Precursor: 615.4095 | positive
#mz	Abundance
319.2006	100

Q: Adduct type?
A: [2M+Na]+
Q: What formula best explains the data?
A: C16H28N2O3
Q: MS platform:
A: Bruker timsTOF Pro 2
Q: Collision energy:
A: 20/40/60 eV combined
Q: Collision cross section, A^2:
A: 255.1
